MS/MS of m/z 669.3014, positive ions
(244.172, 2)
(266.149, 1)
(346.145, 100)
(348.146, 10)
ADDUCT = [2M+Na]+
FORMULA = C17H25NO3S
PRECURSOR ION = C34H50N2NaO6S2+
SMILES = O=S(C)(=O)CCCNC(=O)C1(c2cccc(C)c2)CCCC1
NAME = N-(3-methanesulfonylpropyl)-1-(3-methylphenyl)cyclopentane-1-carboxamide
INSTRUMENT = Bruker timsTOF Pro 2
COLLISION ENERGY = 60 eV
CCS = 257.9
